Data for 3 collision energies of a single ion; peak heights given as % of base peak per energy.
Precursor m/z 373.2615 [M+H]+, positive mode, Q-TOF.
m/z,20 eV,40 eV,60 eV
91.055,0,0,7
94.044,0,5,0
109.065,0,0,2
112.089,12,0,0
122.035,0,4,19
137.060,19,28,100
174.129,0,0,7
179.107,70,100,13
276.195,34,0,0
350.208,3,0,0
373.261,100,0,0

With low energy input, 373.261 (C21H33N4O2+) is the prominent product ion; with high energy input, 137.060 (C8H9O2+) is.
FORMULA	C21H32N4O2
SMILES	CCCOc1cc(CN2CCCC(Cn3nc(C)nc3C)C2)ccc1OC
